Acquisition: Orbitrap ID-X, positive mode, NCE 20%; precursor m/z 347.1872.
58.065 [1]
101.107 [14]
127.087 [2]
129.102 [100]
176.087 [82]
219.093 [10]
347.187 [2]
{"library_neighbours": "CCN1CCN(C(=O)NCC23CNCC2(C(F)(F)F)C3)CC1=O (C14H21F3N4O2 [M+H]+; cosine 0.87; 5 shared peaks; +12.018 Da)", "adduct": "[M+H]+", "neutral_mass": "346.1805", "candidate_formulas": "C18H23FN4O2 (-1.7 ppm), C20H27ClN2O (-3.7 ppm), C17H30O5S (-4.3 ppm); 24 CHNOPSFCl formulas within 5 ppm", "formula": "C18H23FN4O2", "fragments": "176.087 C11H11FN+; 129.102 C6H13N2O+; 101.107 C5H13N2+", "smiles": "CC1CN(C(=O)NCCc2cn(C)c3cc(F)ccc23)CC(=O)N1C"}
